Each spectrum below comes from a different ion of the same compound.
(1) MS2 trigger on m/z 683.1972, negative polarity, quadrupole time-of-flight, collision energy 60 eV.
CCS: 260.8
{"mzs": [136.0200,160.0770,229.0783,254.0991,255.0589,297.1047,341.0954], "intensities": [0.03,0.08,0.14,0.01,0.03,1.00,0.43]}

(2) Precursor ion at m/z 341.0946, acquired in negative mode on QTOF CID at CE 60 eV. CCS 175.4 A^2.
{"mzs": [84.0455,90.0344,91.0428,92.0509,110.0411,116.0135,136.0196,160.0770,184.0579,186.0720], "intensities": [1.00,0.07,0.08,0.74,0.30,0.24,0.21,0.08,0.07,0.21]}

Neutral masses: 342.1022 from 683.1972 as [2M-H]-; 342.1019 from 341.0946 as [M-H]-.
1. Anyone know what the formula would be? C18H15FN2O4
2. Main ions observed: from the [M-H]- precursor, 186.0720 C12H9FN-; 116.0135 C7H2NO-; 110.0411 C6H5FN-; 92.0509 C6H6N-; 84.0455 C4H6NO-
3. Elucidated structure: O=C(Nc1cccc(F)c1)c1cccc(NC(=O)C2CC2C(=O)O)c1
